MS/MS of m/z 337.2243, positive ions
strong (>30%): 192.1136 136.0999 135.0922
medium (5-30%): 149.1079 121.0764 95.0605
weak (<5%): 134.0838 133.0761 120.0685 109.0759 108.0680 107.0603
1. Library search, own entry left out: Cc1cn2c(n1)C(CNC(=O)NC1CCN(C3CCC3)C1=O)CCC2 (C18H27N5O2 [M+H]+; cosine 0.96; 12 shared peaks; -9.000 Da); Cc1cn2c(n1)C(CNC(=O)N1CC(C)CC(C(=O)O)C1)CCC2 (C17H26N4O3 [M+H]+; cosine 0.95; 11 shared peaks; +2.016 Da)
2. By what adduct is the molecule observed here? [M+H]+
3. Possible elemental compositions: C10H28N10OS (+0.6 ppm), C17H28N4O3 (+2.6 ppm), C12H26F2N8O (-8.2 ppm); 18 CHNOPSFCl formulas within 10 ppm
4. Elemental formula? C17H28N4O3
5. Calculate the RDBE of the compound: 6
6. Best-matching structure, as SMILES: CCOCC1CN(C(=O)NCC2CCCn3cc(C)nc32)CCO1
7. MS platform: Bruker timsTOF Pro 2
8. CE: 60 eV
9. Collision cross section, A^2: 185.3
